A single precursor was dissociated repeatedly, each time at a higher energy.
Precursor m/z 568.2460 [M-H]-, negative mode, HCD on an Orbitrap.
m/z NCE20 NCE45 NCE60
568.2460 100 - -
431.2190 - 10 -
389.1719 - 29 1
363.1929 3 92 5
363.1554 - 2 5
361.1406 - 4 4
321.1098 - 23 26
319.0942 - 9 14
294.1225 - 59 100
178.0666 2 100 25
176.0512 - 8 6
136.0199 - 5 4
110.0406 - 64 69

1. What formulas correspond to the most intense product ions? 431.2190 C24H27N6O2-; 363.1929 C20H23N6O-; 321.1098 C16H13N6O2-; 319.0942 C16H11N6O2-; 110.0406 C6H5FN-
2. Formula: C31H32FN7O3
3. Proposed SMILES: CN(C)C(=O)c1cc2cnc(Nc3ccc(NC(=O)C4(C(=O)Nc5ccc(F)cc5)CC4)cc3)nc2n1C1CCCC1
4. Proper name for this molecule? CDK9-IN-8
